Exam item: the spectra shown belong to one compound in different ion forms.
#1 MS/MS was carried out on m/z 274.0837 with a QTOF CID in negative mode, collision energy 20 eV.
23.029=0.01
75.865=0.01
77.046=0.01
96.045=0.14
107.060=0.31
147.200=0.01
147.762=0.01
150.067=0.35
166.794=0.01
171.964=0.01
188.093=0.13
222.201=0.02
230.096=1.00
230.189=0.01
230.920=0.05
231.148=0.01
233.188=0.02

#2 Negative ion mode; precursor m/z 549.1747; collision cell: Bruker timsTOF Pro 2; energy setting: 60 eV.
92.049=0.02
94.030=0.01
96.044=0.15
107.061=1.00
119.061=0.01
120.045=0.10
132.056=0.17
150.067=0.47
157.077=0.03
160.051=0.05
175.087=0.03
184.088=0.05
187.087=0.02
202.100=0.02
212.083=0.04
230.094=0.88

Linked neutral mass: 275.0910 from 274.0837 as [M-H]-; 275.0910 from 549.1747 as [2M-H]-
1. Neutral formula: C13H13N3O4
2. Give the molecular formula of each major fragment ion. from the [2M-H]- precursor, 230.094 C12H12N3O2-; 150.067 C7H8N3O-; 132.056 C7H6N3-; 107.061 C6H7N2-; 96.044 C5H6NO-
3. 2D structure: O=C(NCc1ccc(C(=O)O)o1)c1cc(C2CC2)[nH]n1
4. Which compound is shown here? 5-{[(5-cyclopropyl-1H-pyrazol-3-yl)formamido]methyl}furan-2-carboxylic acid
